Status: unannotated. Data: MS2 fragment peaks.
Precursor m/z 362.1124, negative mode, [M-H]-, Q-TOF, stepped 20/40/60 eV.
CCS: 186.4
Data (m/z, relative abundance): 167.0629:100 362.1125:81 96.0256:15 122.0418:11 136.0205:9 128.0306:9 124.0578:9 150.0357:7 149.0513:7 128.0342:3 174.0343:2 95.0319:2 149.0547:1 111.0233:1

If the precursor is [M-H]-, then M = 362.1124 + 1.0073 = 363.1197 Da.
formula_candidates=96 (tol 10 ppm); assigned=C18H16F3N3O2; error=+0.6 ppm; rdbe=11
Product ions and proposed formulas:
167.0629 C8H8FN2O-, loss of C10H7F2NO
150.0357 C8H5FNO-, loss of C10H10F2N2O
136.0205 C7H3FNO-, loss of C11H12F2N2O
128.0306 C6H4F2N-, loss of C12H11FN2O2
96.0256 C5H3FN-, loss of C13H12F2N2O2
For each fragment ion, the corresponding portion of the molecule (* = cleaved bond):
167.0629 *NC(=O)CCc1cncc(F)c1
150.0357 *C(=O)CCc1cncc(F)c1
128.0306 *N(*)c1c(F)cccc1F
96.0256 *c1cncc(F)c1
Annotation: O=C(CCc1cncc(F)c1)NC1CC(=O)N(c2c(F)cccc2F)C1, C18H16F3N3O2
